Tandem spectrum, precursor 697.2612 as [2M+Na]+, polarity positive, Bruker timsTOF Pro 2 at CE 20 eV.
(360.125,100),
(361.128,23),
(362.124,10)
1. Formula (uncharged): C17H23NO4S
2. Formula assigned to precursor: C34H46N2NaO8S2+
3. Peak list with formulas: 360.125 C17H23NNaO4S+
